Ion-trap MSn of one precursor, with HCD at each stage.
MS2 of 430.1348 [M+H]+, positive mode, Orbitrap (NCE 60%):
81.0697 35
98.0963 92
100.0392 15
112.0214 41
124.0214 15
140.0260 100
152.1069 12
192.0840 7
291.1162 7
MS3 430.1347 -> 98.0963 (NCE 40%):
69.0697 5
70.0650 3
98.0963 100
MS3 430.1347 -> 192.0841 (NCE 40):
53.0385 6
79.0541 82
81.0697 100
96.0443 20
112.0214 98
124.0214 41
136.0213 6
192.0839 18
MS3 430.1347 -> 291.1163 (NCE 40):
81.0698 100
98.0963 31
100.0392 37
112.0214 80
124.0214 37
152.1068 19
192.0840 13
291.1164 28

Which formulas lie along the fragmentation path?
C22H25ClN3O2S+ -(C16H13ClN2O2S)-> C6H12N+
C22H25ClN3O2S+ -(C11H11ClN2O2)-> C11H14NS+
C22H25ClN3O2S+ -(C7H6ClN)-> C15H19N2O2S+
Neutral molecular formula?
C22H24ClN3O2S
Annotated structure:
c1cc(N2CC(C(=O)N3CCC(CSc4ccccn4)CC3)CC2=O)ccc1Cl
